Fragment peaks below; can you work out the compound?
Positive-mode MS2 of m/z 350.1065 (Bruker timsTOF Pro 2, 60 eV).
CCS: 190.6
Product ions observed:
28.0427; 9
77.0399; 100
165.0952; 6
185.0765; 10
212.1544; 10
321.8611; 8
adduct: [M+H]+
precursor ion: C17H20NO5S+
fragments: 77.0399 C6H5+
diagnostic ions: 77.0399 = phenyl
formula: C17H19NO5S
groups: carboxylic acid, methoxy, aniline nitrogen, sulfonamide, benzene ring
smiles: COc1cccc(S(=O)(=O)Nc2ccc(CC(C)C(=O)O)cc2)c1
name: 3-[4-(3-methoxybenzenesulfonamido)phenyl]-2-methylpropanoic acid
